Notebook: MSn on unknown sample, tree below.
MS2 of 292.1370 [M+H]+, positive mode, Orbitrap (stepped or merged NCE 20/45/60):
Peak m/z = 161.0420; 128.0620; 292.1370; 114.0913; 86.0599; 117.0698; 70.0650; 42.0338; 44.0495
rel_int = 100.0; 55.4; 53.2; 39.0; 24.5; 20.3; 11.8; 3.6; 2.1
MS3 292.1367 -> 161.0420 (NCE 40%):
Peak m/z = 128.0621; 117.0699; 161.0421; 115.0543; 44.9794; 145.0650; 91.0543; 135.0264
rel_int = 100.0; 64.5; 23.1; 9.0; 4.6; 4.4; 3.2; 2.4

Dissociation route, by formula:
C16H22NO2S+ -(C6H13NO2)-> C10H9S+
FORMULA	C16H21NO2S
CLASS	1-benzothiophenes
NAME	Edonerpic
SMILES	c1cc(CCOCCCN2CC(O)C2)cc2ccsc12
